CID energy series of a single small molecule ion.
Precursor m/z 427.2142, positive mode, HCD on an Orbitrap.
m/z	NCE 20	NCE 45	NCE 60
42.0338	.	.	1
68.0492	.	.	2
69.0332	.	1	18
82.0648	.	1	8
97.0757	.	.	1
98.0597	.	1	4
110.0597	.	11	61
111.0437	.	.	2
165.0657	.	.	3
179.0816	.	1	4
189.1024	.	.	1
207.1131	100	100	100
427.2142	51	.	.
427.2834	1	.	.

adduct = [M+H]+
formula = C23H27FN4O3
class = Organoheterocyclic compounds > Pyridopyrimidines
smiles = Cc1nc2n(c(=O)c1CCN1CCC(c3noc4cc(F)ccc34)CC1)CCCC2O
name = Paliperidone
